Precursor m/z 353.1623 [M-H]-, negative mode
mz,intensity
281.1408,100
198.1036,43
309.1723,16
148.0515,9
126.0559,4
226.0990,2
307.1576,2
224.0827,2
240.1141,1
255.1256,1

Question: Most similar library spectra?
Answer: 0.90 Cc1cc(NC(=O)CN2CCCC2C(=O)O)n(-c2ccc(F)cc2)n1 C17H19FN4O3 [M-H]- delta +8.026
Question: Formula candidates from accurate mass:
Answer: C19H22N4O3 (+1.1 ppm), C16H26ClF3N2O (+2.8 ppm), C14H28F2N4S2 (-7.8 ppm), C16H23F5N2O (-9.8 ppm); 54 CHNOPSFCl formulas within 10 ppm
Question: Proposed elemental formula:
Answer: C19H22N4O3
Question: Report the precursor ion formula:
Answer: C19H21N4O3-
Question: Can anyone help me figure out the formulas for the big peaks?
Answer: 309.1723 C18H21N4O-; 281.1408 C16H17N4O-; 198.1036 C12H12N3-
Question: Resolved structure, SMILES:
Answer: O=C(CN1CCCC1C(=O)O)Nc1cc(C2CC2)nn1-c1ccccc1
Question: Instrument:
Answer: Bruker timsTOF Pro 2
Question: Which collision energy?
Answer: 40 eV
Question: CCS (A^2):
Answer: 191.9
